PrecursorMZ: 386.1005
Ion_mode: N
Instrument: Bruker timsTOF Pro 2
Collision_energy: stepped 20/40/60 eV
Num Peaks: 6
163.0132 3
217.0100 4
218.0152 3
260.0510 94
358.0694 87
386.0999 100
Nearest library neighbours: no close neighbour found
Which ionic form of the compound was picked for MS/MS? [M-H]-
Neutral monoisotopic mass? 387.1075
Possible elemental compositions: C19H21N3O2S2 (+0.7 ppm), C12H22ClF4NO6 (+1.5 ppm), C12H24ClFN5O2PS (+4.4 ppm), C14H23ClFNO8 (-4.8 ppm); 137 CHNOPSFCl formulas within 10 ppm
Write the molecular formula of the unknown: C19H21N3O2S2
Can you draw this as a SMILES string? O=C1CCSc2ccc(C(=O)N3CCN(Cc4cccs4)CC3)cc2N1
